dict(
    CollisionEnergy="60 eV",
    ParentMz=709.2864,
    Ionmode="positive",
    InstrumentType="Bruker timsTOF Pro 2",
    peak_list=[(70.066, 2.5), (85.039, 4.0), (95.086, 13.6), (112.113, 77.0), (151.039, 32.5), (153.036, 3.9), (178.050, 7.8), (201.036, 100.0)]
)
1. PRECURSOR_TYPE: [2M+H]+
2. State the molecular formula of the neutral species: C17H20F2N2O4
3. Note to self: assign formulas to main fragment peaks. 201.036 C9H7F2O3+; 178.050 C9H8NO3+; 151.039 C8H7O3+; 112.113 C7H14N+; 95.086 C7H11+; 85.039 C3H5N2O+
4. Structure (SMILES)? O=C(NCc1cc2c(cc1OC(F)F)OCO2)NCC1(C2CC2)CC1
